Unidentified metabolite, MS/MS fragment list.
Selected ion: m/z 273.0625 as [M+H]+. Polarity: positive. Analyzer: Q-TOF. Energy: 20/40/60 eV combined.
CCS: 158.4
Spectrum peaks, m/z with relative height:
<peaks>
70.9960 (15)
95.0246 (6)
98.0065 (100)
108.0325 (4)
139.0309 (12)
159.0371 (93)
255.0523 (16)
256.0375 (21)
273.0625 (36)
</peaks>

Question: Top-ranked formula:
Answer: C10H10F2N4OS
Question: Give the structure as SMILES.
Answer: O=C(NCc1cscn1)c1ccn(CC(F)F)n1
